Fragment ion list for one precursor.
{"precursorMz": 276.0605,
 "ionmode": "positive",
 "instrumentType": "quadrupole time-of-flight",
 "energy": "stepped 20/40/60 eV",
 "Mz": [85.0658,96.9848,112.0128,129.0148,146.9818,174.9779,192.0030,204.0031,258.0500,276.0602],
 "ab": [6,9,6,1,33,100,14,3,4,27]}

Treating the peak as [M+H]+ leaves a neutral of 276.0605 - 1.0073 = 275.0532 Da.
Of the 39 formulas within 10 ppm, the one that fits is C12H12ClF2NO2 (+2.8 ppm, RDBE 6).
Product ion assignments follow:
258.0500 C12H11ClF2NO+, loss of water (H2O)
192.0030 C7H5ClF2NO+, loss of C5H8O
174.9779 C7H2ClF2O+, loss of C5H11NO
146.9818 C6H2ClF2+, loss of C6H11NO2
112.0128 C6H2F2+, loss of C6H11ClNO2
85.0658 C5H9O+, loss of C7H4ClF2NO
Give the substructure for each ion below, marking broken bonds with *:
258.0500 *CCCC(*)CNC(=O)c1cc(F)c(F)cc1Cl
192.0030 *NC(=O)c1cc(F)c(F)cc1Cl
174.9779 *C(=O)c1cc(F)c(F)cc1Cl
146.9818 *c1cc(F)c(F)cc1Cl
All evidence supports C12H12ClF2NO2 with the connectivity O=C(NCC1CCCO1)c1cc(F)c(F)cc1Cl.
